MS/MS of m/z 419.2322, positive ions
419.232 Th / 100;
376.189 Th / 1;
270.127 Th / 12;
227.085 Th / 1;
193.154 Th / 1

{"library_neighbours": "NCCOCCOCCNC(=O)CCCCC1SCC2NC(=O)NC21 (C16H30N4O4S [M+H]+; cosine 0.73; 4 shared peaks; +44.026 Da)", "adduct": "[M+H]+", "formula": "C18H34N4O5S", "fragments": "270.127 C12H20N3O2S+", "class": "Organoheterocyclic compounds > Biotin and derivatives", "groups": "amide, primary amine, urea, thioether", "smiles": "NCCOCCOCCOCCNC(=O)CCCCC1SCC2NC(=O)NC21", "name": "Biotin-PEG3-Amine", "instrument": "Orbitrap ID-X", "collision_energy": "NCE 20%"}
